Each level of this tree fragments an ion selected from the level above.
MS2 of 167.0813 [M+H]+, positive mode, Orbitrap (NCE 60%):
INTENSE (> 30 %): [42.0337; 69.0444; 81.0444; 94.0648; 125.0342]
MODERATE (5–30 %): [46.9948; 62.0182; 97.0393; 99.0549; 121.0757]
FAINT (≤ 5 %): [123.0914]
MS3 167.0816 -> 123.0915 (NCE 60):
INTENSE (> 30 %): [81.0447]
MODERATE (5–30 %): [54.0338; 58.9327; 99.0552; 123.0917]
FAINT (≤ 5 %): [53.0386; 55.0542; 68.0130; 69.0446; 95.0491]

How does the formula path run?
C8H11N2O2+ -(CO2)-> C7H11N2+
What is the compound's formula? C8H10N2O2
SMILES: O=C(O)c1cnn2c1CCCC2
